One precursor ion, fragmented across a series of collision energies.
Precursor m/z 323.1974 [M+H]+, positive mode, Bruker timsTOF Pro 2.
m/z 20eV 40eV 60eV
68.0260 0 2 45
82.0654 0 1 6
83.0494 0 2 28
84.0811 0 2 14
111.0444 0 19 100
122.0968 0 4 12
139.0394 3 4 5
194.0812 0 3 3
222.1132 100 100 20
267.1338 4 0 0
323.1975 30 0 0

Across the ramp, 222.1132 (C12H16NO3+) is the base peak at the low end and 111.0444 (C6H7O2+) at the high end.
FRAGMENTS	222.1132 C12H16NO3+; 122.0968 C8H12N+; 111.0444 C6H7O2+; 84.0811 C5H10N+; 83.0494 C5H7O+; 68.0260 C4H4O+
FORMULA	C17H26N2O4
SMILES	COc1coc(CN2CCCCC2C(=O)NC(C)(C)C)cc1=O
